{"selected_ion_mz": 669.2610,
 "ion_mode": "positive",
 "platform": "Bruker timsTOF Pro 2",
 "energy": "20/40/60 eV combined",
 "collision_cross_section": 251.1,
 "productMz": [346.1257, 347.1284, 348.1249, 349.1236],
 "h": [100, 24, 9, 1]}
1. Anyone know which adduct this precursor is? [2M+Na]+
2. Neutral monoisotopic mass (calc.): 323.1355
3. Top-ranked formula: C17H22FNO2S
